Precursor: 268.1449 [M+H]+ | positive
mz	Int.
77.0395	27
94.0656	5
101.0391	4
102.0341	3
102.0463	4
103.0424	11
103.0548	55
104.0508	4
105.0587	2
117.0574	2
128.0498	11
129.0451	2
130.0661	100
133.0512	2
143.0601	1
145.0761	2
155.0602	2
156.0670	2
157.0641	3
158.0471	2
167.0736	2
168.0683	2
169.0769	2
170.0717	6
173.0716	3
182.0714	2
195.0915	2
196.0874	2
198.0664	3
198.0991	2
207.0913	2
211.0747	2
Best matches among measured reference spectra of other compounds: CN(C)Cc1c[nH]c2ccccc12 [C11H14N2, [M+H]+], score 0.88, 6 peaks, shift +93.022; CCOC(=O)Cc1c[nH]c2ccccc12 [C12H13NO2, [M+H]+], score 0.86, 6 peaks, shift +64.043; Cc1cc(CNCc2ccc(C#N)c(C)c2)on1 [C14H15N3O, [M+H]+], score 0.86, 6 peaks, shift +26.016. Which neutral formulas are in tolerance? C16H17N3O (+1.7 ppm), C8H21N5O3S (+4.2 ppm), C10H19F2N3O3 (-6.8 ppm), C10H22ClN3O3 (+9.9 ppm); 12 CHNOPSFCl formulas within 10 ppm. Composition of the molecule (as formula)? C16H17N3O. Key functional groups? nitrile; benzene ring. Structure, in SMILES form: CCc1ccccc1-c1noc(C2(C#N)CCCC2)n1. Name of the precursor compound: 1-[3-(2-ethylphenyl)-1,2,4-oxadiazol-5-yl]cyclopentane-1-carbonitrile. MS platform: Bruker timsTOF Pro 2. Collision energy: 60 eV. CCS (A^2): 162.9.
